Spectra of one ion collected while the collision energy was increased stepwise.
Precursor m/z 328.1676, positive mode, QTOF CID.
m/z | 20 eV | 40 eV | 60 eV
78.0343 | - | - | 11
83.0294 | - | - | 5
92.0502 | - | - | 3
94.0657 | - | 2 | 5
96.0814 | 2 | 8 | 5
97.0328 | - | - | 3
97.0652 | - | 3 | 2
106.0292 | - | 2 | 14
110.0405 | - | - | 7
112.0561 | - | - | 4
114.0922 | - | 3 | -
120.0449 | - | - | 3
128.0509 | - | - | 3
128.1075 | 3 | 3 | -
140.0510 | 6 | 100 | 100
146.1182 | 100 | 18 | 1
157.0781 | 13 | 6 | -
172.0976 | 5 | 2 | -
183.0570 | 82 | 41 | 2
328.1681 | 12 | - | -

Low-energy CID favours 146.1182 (C7H16NO2+), whereas high-energy CID favours 140.0510 (C7H7FNO+).
Adduct	[M+H]+
Formula	C15H22FN3O4
Smiles	C1(OC)CN(C(=O)NCc2nccc(OC)c2F)C(C)(CO)C1
